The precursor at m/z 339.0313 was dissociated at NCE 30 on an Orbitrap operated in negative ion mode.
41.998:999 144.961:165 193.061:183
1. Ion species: [M-H]-
2. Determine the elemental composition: C15H14Cl2N2O3
3. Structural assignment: c1ccc(C(=O)NCCCNC(=O)c2cc(Cl)ccc2Cl)o1
